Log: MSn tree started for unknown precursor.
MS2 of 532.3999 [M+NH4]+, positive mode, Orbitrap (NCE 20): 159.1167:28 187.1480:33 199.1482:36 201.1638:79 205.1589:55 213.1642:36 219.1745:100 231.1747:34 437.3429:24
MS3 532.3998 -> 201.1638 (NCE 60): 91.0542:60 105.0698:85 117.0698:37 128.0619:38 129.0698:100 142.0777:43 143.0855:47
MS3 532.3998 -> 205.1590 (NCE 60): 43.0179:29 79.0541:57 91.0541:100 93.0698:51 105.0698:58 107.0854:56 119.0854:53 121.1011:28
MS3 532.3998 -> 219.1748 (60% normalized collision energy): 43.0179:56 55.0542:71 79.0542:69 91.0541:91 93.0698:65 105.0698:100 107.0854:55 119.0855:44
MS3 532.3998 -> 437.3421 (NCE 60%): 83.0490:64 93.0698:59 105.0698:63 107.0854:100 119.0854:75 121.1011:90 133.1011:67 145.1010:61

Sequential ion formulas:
C32H54NO5+ -(C17H33NO5)-> C15H21+
C32H54NO5+ -(C18H33NO4)-> C14H21O+
C32H54NO5+ -(C17H31NO4)-> C15H23O+
C32H54NO5+ -(C2H9NO3)-> C30H45O2+
What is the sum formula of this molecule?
C32H50O5
Which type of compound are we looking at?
Prenol lipids / Triterpenoids
Identify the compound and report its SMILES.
CC(=O)OC(CC(C)C1=C2CC(O)C3C4(C)CCC(=O)C(C)(C)C4CCC3(C)C2(C)CC1)C1OC1(C)C
Identified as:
Alisol B 23-acetate
Organism(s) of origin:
Alisma plantago-aquatica, Alisma lanceolatum
